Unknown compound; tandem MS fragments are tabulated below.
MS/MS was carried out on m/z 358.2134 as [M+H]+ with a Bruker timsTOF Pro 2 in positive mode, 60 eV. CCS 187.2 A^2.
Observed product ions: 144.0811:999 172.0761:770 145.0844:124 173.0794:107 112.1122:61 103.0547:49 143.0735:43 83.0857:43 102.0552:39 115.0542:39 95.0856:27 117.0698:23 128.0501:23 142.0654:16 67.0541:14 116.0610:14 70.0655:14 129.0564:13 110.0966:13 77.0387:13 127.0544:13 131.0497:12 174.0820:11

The [M+H]+ assignment implies a neutral mass of 358.2134 - 1.0073 = 357.2061 Da.
We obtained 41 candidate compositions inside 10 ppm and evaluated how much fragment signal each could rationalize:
C20H27N3O3 +2.5 ppm, 99%
C18H24FN7 -4.5 ppm, 88%
C25H27NO -8.8 ppm, 88%
Best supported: C20H27N3O3, mass error +2.5 ppm, RDBE 9.
Given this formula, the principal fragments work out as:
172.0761 C11H10NO+, loss of C9H18N2O2
144.0811 C10H10N+, loss of C10H18N2O3
143.0735 C10H9N+, loss of C10H19N2O3
112.1122 C7H14N+, loss of C13H14N2O3
83.0857 C6H11+, loss of C14H17N3O3
Substructures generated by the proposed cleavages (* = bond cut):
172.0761 *Cc1cc2ccccc2n(C)c1=O
112.1122 *N1CCCC(*)(C)CC1
It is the C20H27N3O3 compound drawn as COC1(C)CCCN(C(=O)NCc2cc3ccccc3n(C)c2=O)CC1.
